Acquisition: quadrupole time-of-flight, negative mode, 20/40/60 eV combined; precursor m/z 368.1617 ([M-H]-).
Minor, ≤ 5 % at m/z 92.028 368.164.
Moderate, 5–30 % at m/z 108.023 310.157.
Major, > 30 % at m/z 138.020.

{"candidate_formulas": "C11H25FN7O4P (0.0 ppm), C20H23N3O4 (+0.3 ppm), C17H27ClF3NO2 (+2.0 ppm), C15H24ClN7O2 (+2.6 ppm), C16H27N5OS2 (+8.9 ppm); 65 CHNOPSFCl formulas within 10 ppm", "formula": "C20H23N3O4", "fragments": "310.157 C18H20N3O2-; 138.020 C6H4NO3-", "smiles": "O=C(COc1ccc([N+](=O)[O-])cc1)NC1CCCN(Cc2ccccc2)C1"}
